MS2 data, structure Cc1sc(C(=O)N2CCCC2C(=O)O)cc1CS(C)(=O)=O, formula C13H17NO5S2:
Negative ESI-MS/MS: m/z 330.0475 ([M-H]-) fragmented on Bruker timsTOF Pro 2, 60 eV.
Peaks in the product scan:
faint (≤ 5 %):
123.027,124.035,154.032
moderate (5–30 %):
109.011,152.030
intense (> 30 %):
63.962,78.986
Collision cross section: 172.0
